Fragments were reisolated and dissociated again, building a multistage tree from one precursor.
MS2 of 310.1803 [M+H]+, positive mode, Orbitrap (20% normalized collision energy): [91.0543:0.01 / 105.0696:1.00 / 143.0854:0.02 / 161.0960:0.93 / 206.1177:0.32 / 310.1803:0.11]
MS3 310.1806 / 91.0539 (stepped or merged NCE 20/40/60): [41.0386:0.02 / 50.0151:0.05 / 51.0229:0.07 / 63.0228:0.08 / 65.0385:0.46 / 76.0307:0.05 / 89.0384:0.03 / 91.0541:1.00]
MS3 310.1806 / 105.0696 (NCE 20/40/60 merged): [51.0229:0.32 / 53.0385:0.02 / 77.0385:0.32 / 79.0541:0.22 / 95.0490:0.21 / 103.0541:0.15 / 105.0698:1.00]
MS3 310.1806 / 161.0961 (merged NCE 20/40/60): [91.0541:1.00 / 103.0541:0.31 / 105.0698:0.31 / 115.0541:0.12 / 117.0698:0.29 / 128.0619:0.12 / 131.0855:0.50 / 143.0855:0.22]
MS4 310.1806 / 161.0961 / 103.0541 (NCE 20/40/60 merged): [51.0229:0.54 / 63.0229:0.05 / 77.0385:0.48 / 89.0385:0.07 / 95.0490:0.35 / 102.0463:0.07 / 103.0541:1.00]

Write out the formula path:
C20H24NO2+, minus C13H17NO2 gives C7H7+
C20H24NO2+, minus C12H15NO2 gives C8H9+
C20H24NO2+, minus C9H11NO gives C11H13O+, minus C3H6O gives C8H7+
{"formula": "C20H23NO2", "smiles": "CC(NC(=O)C1(c2ccccc2)CCOCC1)c1ccccc1", "name": "4-phenyl-N-(1-phenylethyl)tetrahydro-2H-pyran-4-carboxamide"}
